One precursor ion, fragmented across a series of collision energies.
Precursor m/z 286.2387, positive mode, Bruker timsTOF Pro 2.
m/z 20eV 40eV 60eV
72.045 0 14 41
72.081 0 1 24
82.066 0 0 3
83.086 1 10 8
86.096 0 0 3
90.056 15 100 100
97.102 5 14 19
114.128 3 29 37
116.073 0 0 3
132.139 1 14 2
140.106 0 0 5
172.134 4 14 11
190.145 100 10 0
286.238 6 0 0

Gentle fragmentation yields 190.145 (C9H20NO3+) as the main ion, while stronger fragmentation makes 90.056 (C3H8NO2+) the main ion.
Question: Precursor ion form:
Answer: [M+H]+
Question: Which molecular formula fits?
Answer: C16H31NO3
Question: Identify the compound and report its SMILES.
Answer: C(=O)(COC1CCCC(C)C1)N(C)C(CO)CC(C)C
